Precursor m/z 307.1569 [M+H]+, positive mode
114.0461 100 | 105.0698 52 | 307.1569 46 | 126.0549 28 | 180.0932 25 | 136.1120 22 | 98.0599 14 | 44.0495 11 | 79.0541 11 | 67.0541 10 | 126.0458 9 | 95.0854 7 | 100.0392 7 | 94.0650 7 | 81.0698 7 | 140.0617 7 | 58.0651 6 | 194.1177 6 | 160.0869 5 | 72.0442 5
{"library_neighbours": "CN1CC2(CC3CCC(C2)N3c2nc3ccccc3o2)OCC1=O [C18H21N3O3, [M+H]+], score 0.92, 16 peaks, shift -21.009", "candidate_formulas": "C16H23N2O2P (-0.3 ppm), C15H19FN4O2 (+1.4 ppm), C13H24FN2O3P (-4.0 ppm); 13 CHNOPSFCl formulas within 5 ppm", "formula": "C15H19FN4O2", "fragments": "180.0932 C9H11FN3+; 136.1120 C9H14N+; 126.0549 C6H8NO2+; 114.0461 C4H5FN3+; 105.0698 C8H9+", "groups": "lactam; piperidine; morpholine; pyrrolidine; pyrimidine; aryl fluoride", "smiles": "CN1CC2(CC3CCC(C2)N3c2ncncc2F)OCC1=O", "instrument": "Orbitrap ID-X", "collision_energy": "NCE 60%"}
